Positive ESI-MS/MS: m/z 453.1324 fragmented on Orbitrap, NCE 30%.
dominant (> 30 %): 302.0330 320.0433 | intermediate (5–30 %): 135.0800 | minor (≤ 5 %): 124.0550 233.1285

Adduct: [M+H]+
Formula: C23H21ClN4O4
Fragments: 302.0330 C14H9ClN3O3+, 135.0800 C9H11O+
Groups: amide; methoxy; benzene ring; pyrimidine; aryl chloride
Smiles: COc1ccccc1CCNC(=O)c1cn(C)c2c(=O)n(-c3ccc(Cl)cc3)c(=O)[nH]c12
